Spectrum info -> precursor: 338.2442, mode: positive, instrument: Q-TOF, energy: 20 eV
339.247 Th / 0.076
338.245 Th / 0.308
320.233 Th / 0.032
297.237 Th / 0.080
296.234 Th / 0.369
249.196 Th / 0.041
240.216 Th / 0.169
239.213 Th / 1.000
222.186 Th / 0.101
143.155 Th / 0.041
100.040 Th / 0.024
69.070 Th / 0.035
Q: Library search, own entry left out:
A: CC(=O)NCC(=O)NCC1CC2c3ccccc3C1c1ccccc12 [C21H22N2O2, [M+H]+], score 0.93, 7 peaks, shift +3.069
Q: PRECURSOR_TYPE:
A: [M+H]+
Q: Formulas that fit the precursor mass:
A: C18H31N3O3 (+1.1 ppm), C13H32ClN7O (+3.7 ppm), C15H35N3O3S (-8.9 ppm); 16 CHNOPSFCl formulas within 10 ppm
Q: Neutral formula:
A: C18H31N3O3
Q: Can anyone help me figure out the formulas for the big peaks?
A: 320.233 C18H30N3O2+; 296.234 C16H30N3O2+; 249.196 C15H25N2O+; 239.213 C14H27N2O+; 222.186 C14H24NO+; 143.155 C8H19N2+; 69.070 C5H9+
Q: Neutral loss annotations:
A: H2O (water) to 320.233; C2H2O (ketene) to 296.234
Q: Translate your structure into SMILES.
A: CC(=O)NCC(=O)NCC1CCC(CNC(=O)C2(C)CCC2)CC1
